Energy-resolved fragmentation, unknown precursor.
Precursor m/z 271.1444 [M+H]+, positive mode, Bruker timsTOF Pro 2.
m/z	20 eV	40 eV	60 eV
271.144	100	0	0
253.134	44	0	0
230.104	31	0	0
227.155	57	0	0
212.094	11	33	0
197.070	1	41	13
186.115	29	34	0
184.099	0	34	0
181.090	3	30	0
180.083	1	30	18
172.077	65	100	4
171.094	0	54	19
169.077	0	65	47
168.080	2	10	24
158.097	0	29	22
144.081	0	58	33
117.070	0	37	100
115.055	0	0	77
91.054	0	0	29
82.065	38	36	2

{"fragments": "253.134 C16H17N2O+, 230.104 C13H14N2O2+, 227.155 C15H19N2+, 212.094 C13H12N2O+, 197.070 C12H9N2O+, 186.115 C12H14N2+, 184.099 C12H12N2+, 172.077 C11H10NO+", "formula": "C16H18N2O2", "smiles": "CCc1cccc2[nH]c(C(=O)NC34COCC3C4)cc12"}
